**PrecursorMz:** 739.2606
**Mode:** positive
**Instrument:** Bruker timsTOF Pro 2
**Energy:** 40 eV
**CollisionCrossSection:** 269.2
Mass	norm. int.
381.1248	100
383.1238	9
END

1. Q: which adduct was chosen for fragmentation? [2M+Na]+
2. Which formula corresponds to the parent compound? C19H22N2O3S
